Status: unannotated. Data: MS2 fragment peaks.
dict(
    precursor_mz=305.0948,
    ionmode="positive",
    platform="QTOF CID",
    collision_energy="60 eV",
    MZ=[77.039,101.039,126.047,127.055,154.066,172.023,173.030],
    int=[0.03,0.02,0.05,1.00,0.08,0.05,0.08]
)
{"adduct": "[M+H]+", "neutral_mass": "304.0882", "precursor_ion": "C15H17N2O3S+", "fragments": "173.030 C10H7NS+, 172.023 C10H6NS+, 154.066 C11H8N+, 127.055 C10H7+, 126.047 C10H6+", "diagnostic_ions": "77.039 = phenyl", "formula": "C15H16N2O3S", "rdbe": "9", "groups": "amide, aniline nitrogen, sulfonamide, benzene ring", "smiles": "N1(CC(=O)NC(C)C)c2cccc3cccc(c23)S1(=O)=O"}
